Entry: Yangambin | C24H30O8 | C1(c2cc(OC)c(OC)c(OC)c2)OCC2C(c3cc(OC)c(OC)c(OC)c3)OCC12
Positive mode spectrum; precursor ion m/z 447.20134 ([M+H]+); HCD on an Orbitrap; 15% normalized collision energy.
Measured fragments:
181.08690 44 C10H13O3+
219.10288 100 C13H15O3+
231.10289 25 C14H15O3+
249.11348 58 C14H17O4+
279.12439 23 C15H19O5+
358.14389 26
369.16849 21
411.18271 19 C24H27O6+
